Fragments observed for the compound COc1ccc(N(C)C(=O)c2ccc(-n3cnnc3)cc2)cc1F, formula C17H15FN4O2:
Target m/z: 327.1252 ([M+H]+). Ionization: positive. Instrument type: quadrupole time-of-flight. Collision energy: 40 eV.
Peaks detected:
84.0810 2
140.0508 3 C7H7FNO+
145.0639 100
172.0510 14 C9H6N3O+
215.0261 3
297.0783 9 C15H10FN4O2+
312.1024 3 C16H13FN4O2+
327.1260 10 C17H16FN4O2+
